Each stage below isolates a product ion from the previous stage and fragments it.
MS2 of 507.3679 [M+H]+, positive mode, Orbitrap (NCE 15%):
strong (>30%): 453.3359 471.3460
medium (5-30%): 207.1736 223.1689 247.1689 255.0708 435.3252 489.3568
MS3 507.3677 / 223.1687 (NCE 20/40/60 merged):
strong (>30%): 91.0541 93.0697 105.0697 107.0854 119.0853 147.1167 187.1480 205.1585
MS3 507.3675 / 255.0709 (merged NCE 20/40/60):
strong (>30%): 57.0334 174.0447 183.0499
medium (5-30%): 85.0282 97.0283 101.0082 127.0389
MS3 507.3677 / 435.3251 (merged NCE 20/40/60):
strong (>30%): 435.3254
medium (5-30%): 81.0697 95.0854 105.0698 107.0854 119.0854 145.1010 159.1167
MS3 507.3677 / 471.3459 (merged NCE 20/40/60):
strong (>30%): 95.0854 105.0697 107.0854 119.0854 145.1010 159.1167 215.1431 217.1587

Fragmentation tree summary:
C30H51O6+, minus C16H28O4 gives C14H23O2+
C30H51O6+, minus H8O4 gives C30H43O2+
C30H51O6+, minus H4O2 gives C30H47O4+
{"formula": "C30H50O6", "np_class": "Terpenoids; Triterpenoids", "smiles": "CC1(C)CC2C3=CCC4C5(C)CCC(O)C(C)(CO)C5CCC4(C)C3(C)CC(O)C2(CO)C(O)C1O", "reported_from": "Gymnema sylvestre, Camellia sasanqua, Camellia oleifera, Aesculus indica and 2 more"}
